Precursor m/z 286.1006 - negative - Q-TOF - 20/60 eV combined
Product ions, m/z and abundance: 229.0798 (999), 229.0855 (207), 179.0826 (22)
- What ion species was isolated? [M-H]-
- Mass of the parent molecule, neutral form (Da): 287.1081
- Candidate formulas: C17H18ClNO (+0.6 ppm), C12H15F2N3O3 (-0.9 ppm), C7H21N5O3S2 (-2.5 ppm), C10H14F5N3O (+7.6 ppm), C10H17N5O3S (+9.3 ppm); 29 CHNOPSFCl formulas within 10 ppm
- Candidate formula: C12H15F2N3O3
- Fragment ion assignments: 229.0855 C12H11N3O2-, 229.0798 C10H11F2N2O2-
- Anyone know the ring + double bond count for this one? 6
- Best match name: 1-(2-{[3-(difluoromethoxy)-2-methylphenyl]amino}acetyl)-3-methylurea
- SMILES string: c1(OC(F)F)cccc(NCC(=O)NC(=O)NC)c1C
